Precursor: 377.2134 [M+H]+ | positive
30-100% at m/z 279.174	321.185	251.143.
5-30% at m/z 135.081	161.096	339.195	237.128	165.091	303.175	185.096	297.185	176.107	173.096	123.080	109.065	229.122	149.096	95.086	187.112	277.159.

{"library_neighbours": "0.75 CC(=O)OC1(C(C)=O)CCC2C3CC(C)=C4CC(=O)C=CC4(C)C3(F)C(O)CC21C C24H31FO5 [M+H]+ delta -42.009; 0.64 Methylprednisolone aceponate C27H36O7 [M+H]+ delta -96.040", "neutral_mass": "376.2050", "formula": "C22H29FO4", "class": "Steroids and steroid derivatives / Pregnane steroids", "name": "fluorometholone", "smiles": "CC(=O)C1(O)CCC2C3CC(C)C4=CC(=O)C=CC4(C)C3(F)C(O)CC21C", "instrument": "Orbitrap ID-X", "collision_energy": "NCE 20%"}
